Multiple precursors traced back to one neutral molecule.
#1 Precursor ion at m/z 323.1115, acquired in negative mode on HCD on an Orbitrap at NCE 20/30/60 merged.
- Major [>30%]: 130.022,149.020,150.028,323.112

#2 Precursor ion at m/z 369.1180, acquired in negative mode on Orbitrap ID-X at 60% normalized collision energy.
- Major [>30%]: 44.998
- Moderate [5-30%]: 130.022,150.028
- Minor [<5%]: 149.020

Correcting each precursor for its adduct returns 324.1188 from 323.1115 as [M-H]-; 324.1198 from 369.1180 as [M+HCOO]-.
Q: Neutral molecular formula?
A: C15H15F3N4O
Q: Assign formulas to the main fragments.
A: from the [M+HCOO]- precursor, 150.028 C4H3F3N3-, 130.022 C4H2F2N3-
Q: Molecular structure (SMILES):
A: C1CC1NC(=O)c1ccc(Cn2cc(N)c(C(F)(F)F)n2)cc1
